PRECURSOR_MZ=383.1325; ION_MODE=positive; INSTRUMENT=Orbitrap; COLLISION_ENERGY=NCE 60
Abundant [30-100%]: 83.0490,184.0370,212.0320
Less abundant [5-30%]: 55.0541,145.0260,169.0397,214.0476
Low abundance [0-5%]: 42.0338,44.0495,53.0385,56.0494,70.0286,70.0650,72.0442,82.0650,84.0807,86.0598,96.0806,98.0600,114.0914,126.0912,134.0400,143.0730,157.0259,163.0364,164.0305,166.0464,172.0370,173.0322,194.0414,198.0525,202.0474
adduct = [M+H]+
formula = C17H17F3N4O3
smiles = O=C(c1cn(-c2cccc(C(F)(F)F)c2)nn1)N1CCOCC12CCOC2
